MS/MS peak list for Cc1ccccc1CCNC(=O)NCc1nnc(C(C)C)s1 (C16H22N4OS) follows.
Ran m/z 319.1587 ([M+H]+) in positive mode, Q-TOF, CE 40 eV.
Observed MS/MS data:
- +++, over 30%: 129.0485 [C5H9N2S+]
- ++, 5 to 30%: 184.0544 [C7H10N3OS+],158.0751 [C6H12N3S+],141.0486 [C6H9N2S+],119.0859 [C9H11+],113.0424,79.0548 [C6H7+]
- +, up to 5%: 85.0113,77.0392 [C6H5+]
CCS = 172.8
